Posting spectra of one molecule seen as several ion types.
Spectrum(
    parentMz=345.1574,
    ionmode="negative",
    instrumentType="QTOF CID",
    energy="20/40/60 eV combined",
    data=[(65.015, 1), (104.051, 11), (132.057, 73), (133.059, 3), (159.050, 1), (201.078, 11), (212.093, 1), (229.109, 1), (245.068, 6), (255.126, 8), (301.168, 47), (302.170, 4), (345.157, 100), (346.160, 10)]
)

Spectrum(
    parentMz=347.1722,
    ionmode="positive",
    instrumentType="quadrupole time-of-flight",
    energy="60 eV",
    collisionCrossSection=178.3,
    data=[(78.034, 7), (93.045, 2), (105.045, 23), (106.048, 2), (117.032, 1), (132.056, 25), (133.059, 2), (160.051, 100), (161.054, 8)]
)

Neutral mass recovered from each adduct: 346.1647 from 345.1574 as [M-H]-; 346.1649 from 347.1722 as [M+H]+.
FORMULA: C17H22N4O4
FRAGMENTS: from the [M+H]+ precursor, 160.051 C8H6N3O+, 132.056 C7H6N3+, 78.034 C5H4N+
SMILES: CCOC1CC(NC(=O)c2cnn3ccc(C)nc23)(C(=O)O)C1(C)C
